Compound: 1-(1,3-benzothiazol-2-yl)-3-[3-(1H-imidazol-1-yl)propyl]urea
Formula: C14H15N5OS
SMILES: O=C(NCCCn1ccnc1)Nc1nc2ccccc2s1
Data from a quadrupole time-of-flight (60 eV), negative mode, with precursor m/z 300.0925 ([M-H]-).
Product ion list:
m/z	int
149.0188	100
117.0452	30
122.0064	12
